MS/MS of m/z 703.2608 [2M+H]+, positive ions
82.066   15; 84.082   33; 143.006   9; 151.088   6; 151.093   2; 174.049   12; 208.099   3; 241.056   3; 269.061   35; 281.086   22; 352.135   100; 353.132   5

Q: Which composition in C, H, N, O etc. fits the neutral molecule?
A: C16H19ClFN5O
Q: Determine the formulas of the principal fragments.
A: 143.006 C7H5ClF+, 84.082 C5H10N+, 82.066 C5H8N+
Q: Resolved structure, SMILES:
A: CN(Cc1ccc(F)cc1Cl)C(=O)c1cn(C2CCNCC2)nn1
Q: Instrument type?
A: Bruker timsTOF Pro 2
Q: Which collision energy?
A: 40 eV
Q: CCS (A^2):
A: 269.0
